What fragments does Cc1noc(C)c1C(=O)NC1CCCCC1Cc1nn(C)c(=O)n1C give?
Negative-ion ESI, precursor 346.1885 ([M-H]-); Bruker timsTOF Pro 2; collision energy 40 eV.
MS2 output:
# mass/charge,rel. int.,annotation
81.0229,5,
94.0301,7,C5H4NO-
96.0462,100,C5H6NO-
123.0202,12,C5H3N2O2-
126.0659,4,C5H8N3O-
138.0432,27,
249.1361,78,C12H17N4O2-
346.1889,8,C17H24N5O3-
CCS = 186.5
